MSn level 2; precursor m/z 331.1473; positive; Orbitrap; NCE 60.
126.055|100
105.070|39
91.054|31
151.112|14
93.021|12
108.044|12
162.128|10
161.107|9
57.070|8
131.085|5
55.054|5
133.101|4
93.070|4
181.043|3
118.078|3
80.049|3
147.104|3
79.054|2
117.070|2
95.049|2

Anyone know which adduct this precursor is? [M+H]+. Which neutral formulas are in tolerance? C18H22N2O2S (-0.5 ppm), C16H24FO4P (+1.2 ppm), C13H22F4N2OS (+3.4 ppm); 28 CHNOPSFCl formulas within 5 ppm. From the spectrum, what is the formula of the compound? C18H22N2O2S. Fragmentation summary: 151.112 C10H15O+; 133.101 C10H13+; 131.085 C10H11+; 108.044 C6H6NO+; 105.070 C8H9+; 93.021 C5H3NO+; 57.070 C4H9+; 55.054 C4H7+. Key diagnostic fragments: 57.070 = butyl cation. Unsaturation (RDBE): 9. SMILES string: COc1cccc(N(C)C(=S)Oc2cccc(C(C)(C)C)c2)n1. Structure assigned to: Pyributicarb.
